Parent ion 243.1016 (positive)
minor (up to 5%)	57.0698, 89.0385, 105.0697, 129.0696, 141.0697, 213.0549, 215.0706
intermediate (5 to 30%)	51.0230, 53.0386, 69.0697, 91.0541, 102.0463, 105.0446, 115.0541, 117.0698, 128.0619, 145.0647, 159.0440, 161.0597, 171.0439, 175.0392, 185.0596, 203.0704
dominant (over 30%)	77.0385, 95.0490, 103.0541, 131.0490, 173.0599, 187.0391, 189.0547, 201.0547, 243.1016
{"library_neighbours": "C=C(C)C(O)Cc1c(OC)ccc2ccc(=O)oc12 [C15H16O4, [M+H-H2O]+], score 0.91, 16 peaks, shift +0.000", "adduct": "[M+H-2H2O]+", "formula": "C15H18O5", "class": "Coumarins and derivatives", "groups": "alcohol, methoxy, benzene ring", "smiles": "COc1ccc2ccc(=O)oc2c1CC(O)C(C)(C)O", "name": "Meranzin", "main_family": "Rutaceae", "instrument": "Orbitrap ID-X, MSn scans merged into one pseudo-MS2", "collision_energy": "NCE 20/30/40/60 merged"}
